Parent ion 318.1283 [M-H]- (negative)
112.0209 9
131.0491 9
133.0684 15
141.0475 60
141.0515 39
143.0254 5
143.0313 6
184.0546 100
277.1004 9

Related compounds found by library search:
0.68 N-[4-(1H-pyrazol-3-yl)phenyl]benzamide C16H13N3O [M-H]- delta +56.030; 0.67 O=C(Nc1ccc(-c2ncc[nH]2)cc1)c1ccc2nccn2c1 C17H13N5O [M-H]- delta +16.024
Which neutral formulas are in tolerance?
C16H21N3O2S (+0.4 ppm), C13H19F2N3O4 (+3.8 ppm), C14H26NO3PS (-4.8 ppm); 42 CHNOPSFCl formulas within 10 ppm
Top-ranked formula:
C16H21N3O2S
Inferred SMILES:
Cc1nc(C)c(CNC(=O)NC(CO)Cc2ccccc2)s1
Which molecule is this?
3-[(2,4-dimethyl-1,3-thiazol-5-yl)methyl]-1-[(2S)-1-hydroxy-3-phenylpropan-2-yl]urea
MS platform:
Bruker timsTOF Pro 2
Energy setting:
20/40 eV combined
Collision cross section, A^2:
179.7
